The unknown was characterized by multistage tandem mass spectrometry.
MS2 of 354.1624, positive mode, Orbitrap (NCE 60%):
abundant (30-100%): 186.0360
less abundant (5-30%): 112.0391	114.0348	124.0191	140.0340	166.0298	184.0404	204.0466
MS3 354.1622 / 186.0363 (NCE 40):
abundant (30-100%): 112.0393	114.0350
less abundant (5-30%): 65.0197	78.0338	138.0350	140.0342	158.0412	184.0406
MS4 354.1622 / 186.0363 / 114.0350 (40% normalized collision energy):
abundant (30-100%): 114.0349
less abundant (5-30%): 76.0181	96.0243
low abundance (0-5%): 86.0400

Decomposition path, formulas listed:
C17H22F2N3O3+, minus C9H16N2O gives C8H6F2NO2+
{"adduct": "[M+H]+", "formula": "C17H21F2N3O3", "smiles": "O=C(NC1CC1)C1CCCN(C(=O)c2cccnc2OCC(F)F)C1"}
